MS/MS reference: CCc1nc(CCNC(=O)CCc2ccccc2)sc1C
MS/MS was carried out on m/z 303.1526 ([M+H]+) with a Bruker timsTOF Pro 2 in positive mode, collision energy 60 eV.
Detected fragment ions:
[154.070,0.97]
[142.069,0.27]
[139.046,1.00]
[138.038,0.23]
[127.046,0.14]
[126.038,0.04]
[105.071,0.30]
[103.055,0.08]
[101.043,0.09]
[97.011,0.08]
[94.066,0.02]
[91.055,0.20]
[86.019,0.02]
[85.011,0.05]
[79.055,0.06]
[77.039,0.07]
[70.995,0.02]
Collision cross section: 167.6
